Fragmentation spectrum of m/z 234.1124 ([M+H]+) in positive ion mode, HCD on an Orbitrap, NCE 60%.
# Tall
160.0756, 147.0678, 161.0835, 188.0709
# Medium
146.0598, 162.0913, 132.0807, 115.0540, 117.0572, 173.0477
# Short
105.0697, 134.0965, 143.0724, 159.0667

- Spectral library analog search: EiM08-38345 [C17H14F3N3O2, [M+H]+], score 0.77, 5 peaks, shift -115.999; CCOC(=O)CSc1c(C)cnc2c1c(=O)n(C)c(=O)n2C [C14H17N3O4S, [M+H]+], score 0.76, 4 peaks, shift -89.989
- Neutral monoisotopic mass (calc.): 233.1052
- Best-fit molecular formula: C13H15NO3
- Fragment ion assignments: 188.0709 C11H10NO2+; 161.0835 C10H11NO+; 160.0756 C10H10NO+; 147.0678 C9H9NO+; 146.0598 C9H8NO+
- Best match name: Mecarbinate
- Please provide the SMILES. CCOC(=O)c1c(C)n(C)c2ccc(O)cc12
